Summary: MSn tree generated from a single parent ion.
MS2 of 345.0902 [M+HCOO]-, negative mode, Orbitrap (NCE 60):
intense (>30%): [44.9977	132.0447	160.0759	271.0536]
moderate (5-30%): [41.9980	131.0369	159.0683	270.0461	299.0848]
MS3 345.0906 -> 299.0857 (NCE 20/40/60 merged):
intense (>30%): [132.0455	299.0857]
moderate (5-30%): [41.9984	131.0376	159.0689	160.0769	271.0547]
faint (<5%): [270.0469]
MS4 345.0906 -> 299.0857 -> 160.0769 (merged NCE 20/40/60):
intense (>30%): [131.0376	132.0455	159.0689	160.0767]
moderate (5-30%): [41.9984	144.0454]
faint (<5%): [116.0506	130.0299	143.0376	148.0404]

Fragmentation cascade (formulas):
C17H17N2O4S- -(CH2O2)-> C16H15N2O2S- -(C6H5NOS)-> C10H10NO-
formula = C16H16N2O2S
smiles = c12ccc(C(=O)NCc3cccs3)cc1CC(=O)N2CC
name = 1-ETHYL-2-OXO-N-[(THIOPHEN-2-YL)METHYL]-2,3-DIHYDRO-1H-INDOLE-5-CARBOXAMIDE
